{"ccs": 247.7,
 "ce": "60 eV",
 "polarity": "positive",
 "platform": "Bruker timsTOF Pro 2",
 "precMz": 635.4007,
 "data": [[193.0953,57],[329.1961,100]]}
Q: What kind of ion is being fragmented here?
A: [2M+Na]+
Q: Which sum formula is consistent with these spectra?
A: C16H26N4O2
Q: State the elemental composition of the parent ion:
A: C32H52N8NaO4+
Q: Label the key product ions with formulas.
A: 193.0953 C8H14N2NaO2+
Q: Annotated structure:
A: CC(C)NC(=O)CC(C)NC(=O)N(C)C(C)c1cccnc1
Q: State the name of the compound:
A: 3-({methyl[1-(pyridin-3-yl)ethyl]carbamoyl}amino)-N-(propan-2-yl)butanamide
